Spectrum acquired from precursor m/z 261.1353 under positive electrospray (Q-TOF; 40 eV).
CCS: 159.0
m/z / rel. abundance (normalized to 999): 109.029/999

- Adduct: [M+H]+
- Possible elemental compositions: C8H19F3N4S (-0.9 ppm), C13H16N4O2 (+2.7 ppm), C11H21N2O3P (-3.7 ppm), C13H24OS2 (+4.5 ppm), C8H16F4N4O (+7.7 ppm); 11 CHNOPSFCl formulas within 10 ppm
- Which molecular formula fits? C13H16N4O2
- Suggested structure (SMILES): O=C(c1ccoc1C)N1CCn2c(CC)nnc2C1
